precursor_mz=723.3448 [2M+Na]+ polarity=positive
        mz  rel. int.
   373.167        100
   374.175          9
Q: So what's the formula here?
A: C17H26N4O2S
Q: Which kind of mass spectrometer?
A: Bruker timsTOF Pro 2
Q: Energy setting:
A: 40 eV
Q: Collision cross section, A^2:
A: 281.1
